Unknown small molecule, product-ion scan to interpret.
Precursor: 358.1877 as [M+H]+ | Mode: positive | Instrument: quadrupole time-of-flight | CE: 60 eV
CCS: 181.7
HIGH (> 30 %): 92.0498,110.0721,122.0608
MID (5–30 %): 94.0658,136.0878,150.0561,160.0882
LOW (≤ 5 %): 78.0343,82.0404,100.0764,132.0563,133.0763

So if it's [M+H]+, the molecule itself is 358.1877 - 1.0073 = 357.1804 Da.
Taking C18H23N5O3 from the 46 candidates at 10 ppm (+0.9 ppm error, RDBE 10).
How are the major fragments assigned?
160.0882 C9H10N3+, loss of C9H14N2O3
150.0561 C8H8NO2+, loss of C10H16N4O
136.0878 C7H10N3+, loss of C11H14N2O3
122.0608 C7H8NO+, loss of C11H16N4O2
110.0721 C5H8N3+, loss of C13H16N2O3
94.0658 C6H8N+, loss of C12H16N4O3
92.0498 C6H6N+, loss of C12H18N4O3
Hence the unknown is COC1CC(c2nc(C3CC3)n[nH]2)N(C(=O)Cn2cccc(C)c2=O)C1, corresponding to C18H23N5O3.
